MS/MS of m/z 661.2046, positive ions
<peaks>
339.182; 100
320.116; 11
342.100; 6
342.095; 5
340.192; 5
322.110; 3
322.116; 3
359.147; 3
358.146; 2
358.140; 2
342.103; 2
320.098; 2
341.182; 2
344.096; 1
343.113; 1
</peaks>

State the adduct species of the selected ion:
[2M+Na]+
Chemical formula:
C16H18ClN3O2
How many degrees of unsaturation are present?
9
Which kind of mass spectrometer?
Bruker timsTOF Pro 2
Energy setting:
20 eV
